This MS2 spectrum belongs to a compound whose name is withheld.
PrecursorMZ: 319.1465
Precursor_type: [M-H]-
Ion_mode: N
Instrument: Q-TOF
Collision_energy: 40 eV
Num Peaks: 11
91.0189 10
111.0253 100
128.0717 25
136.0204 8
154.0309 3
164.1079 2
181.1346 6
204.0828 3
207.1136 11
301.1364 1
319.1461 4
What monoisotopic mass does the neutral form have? 320.1536. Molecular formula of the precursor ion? C17H20FN2O3-. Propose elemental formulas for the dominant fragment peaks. 207.1136 C11H15N2O2-; 111.0253 C6H4FO-; 91.0189 C6H3O-. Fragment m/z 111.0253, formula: C6H4FO-. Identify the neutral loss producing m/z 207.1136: C6H5FO. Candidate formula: C17H21FN2O3. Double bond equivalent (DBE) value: 8. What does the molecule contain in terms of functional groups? amide, phenol, benzene ring, aryl fluoride. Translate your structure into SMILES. O=C(NC1(C(=O)NCC2CC2)CCCC1)c1c(O)cccc1F.
